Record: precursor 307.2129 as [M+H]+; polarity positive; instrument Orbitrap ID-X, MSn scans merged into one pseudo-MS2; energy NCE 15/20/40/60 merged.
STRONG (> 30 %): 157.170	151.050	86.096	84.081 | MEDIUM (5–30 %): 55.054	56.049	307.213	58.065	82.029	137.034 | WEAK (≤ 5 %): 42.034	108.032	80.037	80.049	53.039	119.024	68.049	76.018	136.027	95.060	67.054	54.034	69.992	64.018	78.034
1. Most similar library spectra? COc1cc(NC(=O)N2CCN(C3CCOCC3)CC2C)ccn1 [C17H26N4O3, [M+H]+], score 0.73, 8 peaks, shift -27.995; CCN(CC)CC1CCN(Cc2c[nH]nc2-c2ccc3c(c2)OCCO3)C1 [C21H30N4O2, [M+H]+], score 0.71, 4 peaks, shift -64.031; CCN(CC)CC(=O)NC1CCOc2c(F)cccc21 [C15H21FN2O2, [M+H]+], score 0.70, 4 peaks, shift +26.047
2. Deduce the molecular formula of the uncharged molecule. C16H26N4O2
3. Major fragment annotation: 157.170 C9H21N2+, 151.050 C7H7N2O2+, 86.096 C5H12N+, 84.081 C5H10N+, 82.029 C4H4NO+, 58.065 C3H8N+, 56.049 C3H6N+, 55.054 C4H7+
4. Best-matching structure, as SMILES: CCN(CC)CC1CCN(C(=O)Nc2ccn(C)c(=O)c2)C1
